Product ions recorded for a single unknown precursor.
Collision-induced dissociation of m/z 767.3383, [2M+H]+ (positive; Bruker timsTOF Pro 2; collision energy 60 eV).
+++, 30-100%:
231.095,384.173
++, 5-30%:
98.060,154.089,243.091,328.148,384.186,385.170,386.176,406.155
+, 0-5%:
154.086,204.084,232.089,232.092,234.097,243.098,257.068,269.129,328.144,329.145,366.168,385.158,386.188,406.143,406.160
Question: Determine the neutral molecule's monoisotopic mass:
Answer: 383.1667
Question: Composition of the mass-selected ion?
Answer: C42H51N6O4S2+
Question: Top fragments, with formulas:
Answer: 328.148 C18H22N3OS+, 231.095 C13H15N2S+, 98.060 C5H8NO+
Question: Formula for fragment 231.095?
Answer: C13H15N2S+
Question: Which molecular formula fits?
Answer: C21H25N3O2S
Question: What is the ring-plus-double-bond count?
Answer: 11
Question: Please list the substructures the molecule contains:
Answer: amide; benzene ring; pyrrolidine; thiazole
Question: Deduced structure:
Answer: CCC(=O)N1CCC(C(=O)Nc2nc(-c3ccc4c(c3)CCCC4)cs2)C1
Question: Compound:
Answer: 1-propanoyl-N-[4-(5,6,7,8-tetrahydronaphthalen-2-yl)-1,3-thiazol-2-yl]pyrrolidine-3-carboxamide
